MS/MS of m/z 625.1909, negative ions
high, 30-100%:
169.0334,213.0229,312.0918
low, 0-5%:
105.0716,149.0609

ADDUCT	[2M-H]-
FORMULA	C14H19NO5S
PRECURSOR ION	C28H37N2O10S2-
FRAGMENTS	312.0918 C14H18NO5S-, 213.0229 C9H9O4S-, 169.0334 C8H9O2S-, 149.0609 C9H9O2-, 105.0716 C8H9-
SMILES	CCC1(O)CN(S(=O)(=O)c2cc(C(=O)O)c(C)cc2C)C1
INSTRUMENT	Bruker timsTOF Pro 2
COLLISION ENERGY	stepped 20/40/60 eV
CCS	232.5
